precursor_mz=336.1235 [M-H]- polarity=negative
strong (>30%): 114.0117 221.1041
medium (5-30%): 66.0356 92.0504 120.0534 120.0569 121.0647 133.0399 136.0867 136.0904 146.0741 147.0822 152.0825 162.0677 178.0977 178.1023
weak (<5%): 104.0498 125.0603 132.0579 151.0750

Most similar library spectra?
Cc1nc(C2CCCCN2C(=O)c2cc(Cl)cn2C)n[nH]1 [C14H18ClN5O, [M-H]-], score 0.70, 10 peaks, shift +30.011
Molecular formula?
C15H20ClN5O2
Candidate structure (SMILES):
COCc1n[nH]c(C2CCCCN2C(=O)c2cc(Cl)cn2C)n1
Instrument:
Bruker timsTOF Pro 2
Collision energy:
60 eV
Collision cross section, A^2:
180.1
